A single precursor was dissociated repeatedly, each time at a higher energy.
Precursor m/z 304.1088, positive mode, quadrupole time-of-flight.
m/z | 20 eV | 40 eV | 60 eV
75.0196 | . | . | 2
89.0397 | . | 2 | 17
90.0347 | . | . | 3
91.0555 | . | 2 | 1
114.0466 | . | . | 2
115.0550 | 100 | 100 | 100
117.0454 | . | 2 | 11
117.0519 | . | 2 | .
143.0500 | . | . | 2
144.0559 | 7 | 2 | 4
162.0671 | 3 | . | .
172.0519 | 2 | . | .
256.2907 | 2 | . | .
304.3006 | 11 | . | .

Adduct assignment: [M+H]+. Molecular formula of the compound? C18H13N3O2. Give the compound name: 3-phenylprop-2-yn-1-yl 6-(1H-pyrazol-1-yl)pyridine-2-carboxylate. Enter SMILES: O=C(OCC#Cc1ccccc1)c1cccc(-n2cccn2)n1.
